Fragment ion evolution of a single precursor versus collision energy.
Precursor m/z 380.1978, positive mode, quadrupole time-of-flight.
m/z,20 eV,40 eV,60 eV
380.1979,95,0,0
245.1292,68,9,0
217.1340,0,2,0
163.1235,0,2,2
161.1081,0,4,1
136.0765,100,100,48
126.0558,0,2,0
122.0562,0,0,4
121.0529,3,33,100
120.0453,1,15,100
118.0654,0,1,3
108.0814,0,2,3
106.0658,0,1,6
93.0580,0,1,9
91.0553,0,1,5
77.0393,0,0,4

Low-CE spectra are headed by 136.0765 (C8H10NO+); high-CE spectra are headed by 121.0529 (C7H7NO+).
- What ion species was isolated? [M+H]+
- Major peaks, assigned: 245.1292 C14H17N2O2+, 136.0765 C8H10NO+, 121.0529 C7H7NO+, 120.0453 C7H6NO+
- Based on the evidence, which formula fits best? C22H25N3O3
- 2D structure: COc1ccccc1N1CC(C(=O)N2CCN(c3ccccc3)CC2)CC1=O
